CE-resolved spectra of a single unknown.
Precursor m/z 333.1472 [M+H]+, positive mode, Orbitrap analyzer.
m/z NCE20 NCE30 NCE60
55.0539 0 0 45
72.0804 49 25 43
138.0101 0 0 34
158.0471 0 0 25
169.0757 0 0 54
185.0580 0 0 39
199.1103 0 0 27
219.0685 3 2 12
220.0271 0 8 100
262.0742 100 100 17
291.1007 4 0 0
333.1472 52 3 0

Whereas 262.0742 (C13H13ClN3O+) is the most intense fragment under gentle conditions, 220.0271 (C10H7ClN3O+) prevails under harsh ones.
Major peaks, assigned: 262.0742 C13H13ClN3O+; 220.0271 C10H7ClN3O+; 219.0685 C12H12ClN2+; 199.1103 C12H13N3+; 169.0757 C11H9N2+; 72.0804 C4H10N+; 55.0539 C4H7+
Formula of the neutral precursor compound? C17H21ClN4O
Enter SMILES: CC1CN(C(=O)Nc2cnn(-c3ccccc3Cl)c2C(C)C)C1
